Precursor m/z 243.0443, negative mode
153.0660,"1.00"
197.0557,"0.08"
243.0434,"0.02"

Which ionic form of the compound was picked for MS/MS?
[M-H]-
Candidate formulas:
C7H14F2N2OS2 (+0.1 ppm), C9H12N2O4S (-0.8 ppm), C7H14FO6P (+1.5 ppm), C9H10ClFN4O (-4.7 ppm); 15 CHNOPSFCl formulas within 5 ppm
Which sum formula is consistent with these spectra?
C9H12N2O4S
Top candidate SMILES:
O=C1CCC(C(=O)N2CSCC2C(=O)O)N1
Name:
Pidotimod
MS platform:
Orbitrap ID-X
CE:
NCE 20%
